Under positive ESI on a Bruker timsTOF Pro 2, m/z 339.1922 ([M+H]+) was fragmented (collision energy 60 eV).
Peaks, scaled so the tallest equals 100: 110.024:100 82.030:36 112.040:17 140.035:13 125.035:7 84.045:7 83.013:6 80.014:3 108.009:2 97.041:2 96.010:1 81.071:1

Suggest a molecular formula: C17H26N2O5. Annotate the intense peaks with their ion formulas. 140.035 C6H6NO3+; 125.035 C5H5N2O2+; 112.040 C5H6NO2+; 110.024 C5H4NO2+; 82.030 C4H4NO+. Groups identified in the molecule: ester, amide, methoxy. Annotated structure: COC(=O)c1ncoc1COCC(=O)NCC1(C)CCCCCC1. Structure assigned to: methyl 5-[({[(1-methylcycloheptyl)methyl]carbamoyl}methoxy)methyl]-1,3-oxazole-4-carboxylate.
